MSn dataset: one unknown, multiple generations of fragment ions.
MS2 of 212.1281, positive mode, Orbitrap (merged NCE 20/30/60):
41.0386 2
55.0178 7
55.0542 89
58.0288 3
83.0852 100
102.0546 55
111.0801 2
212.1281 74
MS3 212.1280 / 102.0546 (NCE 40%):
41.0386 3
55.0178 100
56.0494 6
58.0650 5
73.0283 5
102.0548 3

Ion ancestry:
C11H18NO3+, minus C7H10O gives C4H8NO2+
- Which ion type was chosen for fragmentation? [M+H]+
- What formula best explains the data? C11H17NO3
- Best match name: 1-cyclohexanecarbonylazetidine-3-carboxylic acid
- Which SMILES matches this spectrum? O=C(O)C1CN(C(=O)C2CCCCC2)C1
